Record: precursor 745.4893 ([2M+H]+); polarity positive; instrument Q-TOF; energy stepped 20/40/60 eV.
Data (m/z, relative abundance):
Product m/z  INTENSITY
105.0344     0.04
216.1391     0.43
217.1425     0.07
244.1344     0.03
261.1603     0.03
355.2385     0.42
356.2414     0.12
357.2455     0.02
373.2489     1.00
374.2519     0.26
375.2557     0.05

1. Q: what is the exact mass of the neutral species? 372.2413
2. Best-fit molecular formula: C22H32N2O3
3. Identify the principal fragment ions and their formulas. 373.2489 C22H33N2O3+, 355.2385 C22H31N2O2+, 216.1391 C14H18NO+
4. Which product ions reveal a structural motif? 105.0344 = benzoyl
5. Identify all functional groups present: amide, alcohol, benzene ring, piperidine
6. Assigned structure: CCC1(C(=O)NCC2CCCCC2O)CCN(C(=O)c2ccccc2)CC1
